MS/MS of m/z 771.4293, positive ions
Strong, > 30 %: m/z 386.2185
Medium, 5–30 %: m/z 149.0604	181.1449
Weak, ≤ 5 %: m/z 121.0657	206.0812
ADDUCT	[2M+H]+
NEUTRAL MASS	385.2114
FORMULA	C20H27N5O3
FRAGMENTS	386.2185 C20H28N5O3+, 181.1449 C9H17N4+, 149.0604 C9H9O2+
SMILES	CCOc1ccccc1C(=O)NCC(=O)N1CCn2c(C(C)C)nnc2C1C
NAME	2-ethoxy-N-{2-[8-methyl-3-(propan-2-yl)-5H,6H,7H,8H-[1,2,4]triazolo[4,3-a]pyrazin-7-yl]-2-oxoethyl}benzamide
INSTRUMENT	Bruker timsTOF Pro 2
COLLISION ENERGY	stepped 20/40/60 eV
CCS	262.1
